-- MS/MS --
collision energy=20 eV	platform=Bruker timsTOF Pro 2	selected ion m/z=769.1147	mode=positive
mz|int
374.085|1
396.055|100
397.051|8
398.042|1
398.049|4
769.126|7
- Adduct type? [2M+Na]+
- Mass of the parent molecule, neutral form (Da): 373.0645
- What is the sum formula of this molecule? C16H12FN5O3S
